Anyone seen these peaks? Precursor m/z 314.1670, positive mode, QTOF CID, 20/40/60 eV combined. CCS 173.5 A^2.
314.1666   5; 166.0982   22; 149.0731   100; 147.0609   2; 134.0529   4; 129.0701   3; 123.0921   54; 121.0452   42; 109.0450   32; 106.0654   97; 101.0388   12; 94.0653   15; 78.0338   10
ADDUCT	[M+H]+
CANDIDATE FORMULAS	C20H24ClN (0.0 ppm), C9H23N5O7 (-0.1 ppm), C18H20FN3O (+2.2 ppm), C10H24FN5O3S (+4.3 ppm), C10H19N9O3 (-4.3 ppm); 27 CHNOPSFCl formulas within 10 ppm
FORMULA	C18H20FN3O
PRECURSOR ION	C18H21FN3O+
SMILES	N(CCc1ccccn1)C(=O)NC1(c2ccc(F)cc2)CCC1
